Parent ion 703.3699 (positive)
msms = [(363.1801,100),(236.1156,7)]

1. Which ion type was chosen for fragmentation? [2M+Na]+
2. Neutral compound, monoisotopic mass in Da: 340.1899
3. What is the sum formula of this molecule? C19H24N4O2
4. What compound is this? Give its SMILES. Cc1c(C2CC2)nn(-c2ccccc2)c1NC(=O)NCC1(CO)CC1
5. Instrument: Bruker timsTOF Pro 2
6. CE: 60 eV
7. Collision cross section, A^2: 265.8
